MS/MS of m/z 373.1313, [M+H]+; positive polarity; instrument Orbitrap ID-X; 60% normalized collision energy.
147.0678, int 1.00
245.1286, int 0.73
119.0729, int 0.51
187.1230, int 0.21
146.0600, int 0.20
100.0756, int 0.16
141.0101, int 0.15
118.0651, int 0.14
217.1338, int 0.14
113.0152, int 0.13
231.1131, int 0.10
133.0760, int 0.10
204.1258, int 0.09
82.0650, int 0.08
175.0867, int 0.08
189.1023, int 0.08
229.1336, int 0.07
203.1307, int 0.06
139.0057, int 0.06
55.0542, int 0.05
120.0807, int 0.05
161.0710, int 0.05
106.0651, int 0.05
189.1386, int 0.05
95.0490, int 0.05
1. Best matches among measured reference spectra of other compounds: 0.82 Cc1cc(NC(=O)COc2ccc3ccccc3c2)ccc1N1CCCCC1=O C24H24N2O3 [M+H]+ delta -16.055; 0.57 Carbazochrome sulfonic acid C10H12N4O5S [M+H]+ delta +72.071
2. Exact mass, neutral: 372.1241
3. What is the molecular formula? C20H21ClN2O3
4. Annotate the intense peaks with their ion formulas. 245.1286 C14H17N2O2+; 217.1338 C13H17N2O+; 187.1230 C12H15N2+; 146.0600 C9H8NO+; 141.0101 C7H6ClO+; 119.0729 C8H9N+; 118.0651 C8H8N+; 100.0756 C5H10NO+
5. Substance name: 2-(4-chlorophenoxy)-N-[4-methyl-3-(2-oxopiperidin-1-yl)phenyl]acetamide
6. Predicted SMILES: Cc1ccc(NC(=O)COc2ccc(Cl)cc2)cc1N1CCCCC1=O
